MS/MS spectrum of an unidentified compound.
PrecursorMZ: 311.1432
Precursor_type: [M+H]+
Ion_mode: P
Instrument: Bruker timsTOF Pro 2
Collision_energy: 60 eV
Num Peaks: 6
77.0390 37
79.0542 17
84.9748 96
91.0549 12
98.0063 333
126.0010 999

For [M+H]+ the neutral molecule weighs 311.1432 - 1.0073 = 310.1359.
Candidates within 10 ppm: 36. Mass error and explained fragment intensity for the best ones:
C15H22N2O3S +2.6 ppm, 100%
C9H23N6O2PS +5.9 ppm, 100%
C8H19FN8O2S +7.6 ppm, 100%
C10H20F2N6OS -9.1 ppm, 100%
Candidate C15H22N2O3S preferred (+2.6 ppm, RDBE 6); candidates such as C9H23N6O2PS achieve the same coverage only with more heteroatom kinds.
Breaking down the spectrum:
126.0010 C5H4NOS+, loss of C10H19NO2
98.0063 C4H4NS+, loss of C11H19NO3
77.0390 C6H5+, loss of C9H18N2O3S
Candidate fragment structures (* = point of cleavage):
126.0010 *C(=O)c1csc(C)n1
98.0063 *c1csc(C)n1
Record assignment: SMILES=CCOC1CC(O)C12CCN(C(=O)c1csc(C)n1)CC2; formula=C15H22N2O3S
